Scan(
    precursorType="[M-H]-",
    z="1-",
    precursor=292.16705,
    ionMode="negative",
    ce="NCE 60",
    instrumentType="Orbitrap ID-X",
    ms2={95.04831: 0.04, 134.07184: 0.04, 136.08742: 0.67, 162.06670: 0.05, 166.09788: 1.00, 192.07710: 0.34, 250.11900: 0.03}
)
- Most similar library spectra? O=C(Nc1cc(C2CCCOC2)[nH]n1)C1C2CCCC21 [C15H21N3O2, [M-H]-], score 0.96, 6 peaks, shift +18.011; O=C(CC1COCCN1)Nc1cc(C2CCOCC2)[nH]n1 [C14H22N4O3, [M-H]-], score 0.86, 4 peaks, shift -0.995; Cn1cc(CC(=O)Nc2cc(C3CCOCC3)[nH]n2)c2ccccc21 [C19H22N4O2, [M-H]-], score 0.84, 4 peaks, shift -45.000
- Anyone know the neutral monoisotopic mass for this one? 293.1739
- Which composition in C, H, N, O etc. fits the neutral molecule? C15H23N3O3
- Write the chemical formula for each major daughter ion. 192.07710 C9H10N3O2-; 166.09788 C8H12N3O-; 136.08742 C7H10N3-
- Rings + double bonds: 6
- Propose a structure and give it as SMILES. CC1CC(C)C(C(=O)Nc2cc(C3CCCOC3)[nH]n2)O1
